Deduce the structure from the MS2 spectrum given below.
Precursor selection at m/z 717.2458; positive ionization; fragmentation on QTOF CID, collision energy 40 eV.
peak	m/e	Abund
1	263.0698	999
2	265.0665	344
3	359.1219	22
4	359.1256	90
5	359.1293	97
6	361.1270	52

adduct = [2M+H]+
formula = C18H19ClN4O2
smiles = O=C(NC1C=CC(CO)C1)c1nc(C2CC2)n(-c2ccccc2Cl)n1
